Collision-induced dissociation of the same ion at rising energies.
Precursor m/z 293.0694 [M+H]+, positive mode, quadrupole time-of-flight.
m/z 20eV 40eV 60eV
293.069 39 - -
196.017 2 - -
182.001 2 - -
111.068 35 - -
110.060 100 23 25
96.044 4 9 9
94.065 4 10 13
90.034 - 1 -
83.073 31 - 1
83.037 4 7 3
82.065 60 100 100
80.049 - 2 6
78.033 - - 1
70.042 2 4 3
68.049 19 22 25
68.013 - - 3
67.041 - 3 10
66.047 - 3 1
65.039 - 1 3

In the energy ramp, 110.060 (C6H8NO+) starts as the base peak and 82.065 (C5H8N+) ends as it.
Q: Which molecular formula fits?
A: C14H13ClN2O3
Q: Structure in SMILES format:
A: COc1cc(C#N)cc(Cl)c1OCc1c(C)noc1C
